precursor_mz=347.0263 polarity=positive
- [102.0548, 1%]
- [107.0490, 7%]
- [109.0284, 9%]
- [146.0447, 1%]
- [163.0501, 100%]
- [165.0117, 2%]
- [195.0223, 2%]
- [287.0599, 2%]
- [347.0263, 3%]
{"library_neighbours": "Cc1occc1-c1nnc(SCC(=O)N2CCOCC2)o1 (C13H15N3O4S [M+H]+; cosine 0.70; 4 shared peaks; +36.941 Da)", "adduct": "[M+H]+", "formula": "C14H10N4O3S2", "fragments": "163.0501 C8H7N2O2+", "groups": "thioether, furan, thiophene", "smiles": "Cc1ccc(-c2nnc(CSc3nnc(-c4cccs4)o3)o2)o1", "instrument": "Orbitrap ID-X", "collision_energy": "20% (normalized)"}
